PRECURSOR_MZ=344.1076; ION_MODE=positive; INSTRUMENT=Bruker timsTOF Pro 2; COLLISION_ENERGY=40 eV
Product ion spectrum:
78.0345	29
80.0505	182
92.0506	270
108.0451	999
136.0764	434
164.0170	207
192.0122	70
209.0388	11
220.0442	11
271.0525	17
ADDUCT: [M+H]+
FORMULA: C17H17N3O3S
SMILES: c1ccc(CNC(=O)Cc2csc(-c3ccoc3)n2)c(OCC)n1
